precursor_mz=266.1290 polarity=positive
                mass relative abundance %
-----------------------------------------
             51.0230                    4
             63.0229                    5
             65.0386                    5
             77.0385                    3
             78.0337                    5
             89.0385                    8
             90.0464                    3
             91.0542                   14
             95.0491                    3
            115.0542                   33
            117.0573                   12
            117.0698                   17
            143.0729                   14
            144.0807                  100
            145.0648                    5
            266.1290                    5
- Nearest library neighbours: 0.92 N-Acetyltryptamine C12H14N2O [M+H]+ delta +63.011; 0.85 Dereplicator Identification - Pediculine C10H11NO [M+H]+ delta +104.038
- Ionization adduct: [M+H]+
- Candidate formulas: C8H17ClFN7 (-0.3 ppm), C16H15N3O (+0.8 ppm), C8H16F5N3O (+1.4 ppm); 5 CHNOPSFCl formulas within 5 ppm
- Molecular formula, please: C16H15N3O
- Fragment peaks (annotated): 144.0807 C10H10N+, 143.0729 C10H9N+, 117.0573 C8H7N+, 115.0542 C9H7+, 63.0229 C5H3+
- Diagnostic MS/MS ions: 77.0385 = phenyl
- Can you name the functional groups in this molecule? amide, benzene ring, pyridine, indole
- Which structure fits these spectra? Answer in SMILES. c1ccc2[nH]cc(CCNC(=O)c3cccnc3)c2c1
- Name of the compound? Nicotredole
- Instrument: Orbitrap ID-X, MSn scans merged into one pseudo-MS2
- Which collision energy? merged NCE 20/30/40/60
